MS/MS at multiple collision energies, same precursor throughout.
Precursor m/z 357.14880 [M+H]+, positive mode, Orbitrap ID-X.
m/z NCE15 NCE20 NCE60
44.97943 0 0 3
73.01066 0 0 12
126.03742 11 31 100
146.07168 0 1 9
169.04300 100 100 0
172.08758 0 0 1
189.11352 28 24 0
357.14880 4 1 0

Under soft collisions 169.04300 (C7H9N2OS+) leads; under hard collisions 126.03742 (C6H8NS+) leads.
Fragments	189.11352 C10H13N4+; 169.04300 C7H9N2OS+; 126.03742 C6H8NS+
Formula	C17H20N6OS
Smiles	Cc1csc(C(C)NC(=O)N2CCN(c3ccc(C#N)cn3)CC2)n1
